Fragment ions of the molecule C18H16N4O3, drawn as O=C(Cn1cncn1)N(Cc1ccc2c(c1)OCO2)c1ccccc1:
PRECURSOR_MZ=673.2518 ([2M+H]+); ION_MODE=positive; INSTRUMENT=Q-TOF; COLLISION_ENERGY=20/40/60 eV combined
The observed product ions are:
- big peaks [over 30%]: 337.130
- mid-size peaks [5 to 30%]: 135.044
- small peaks [up to 5%]: 106.065 / 204.079
CCS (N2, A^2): 260.0
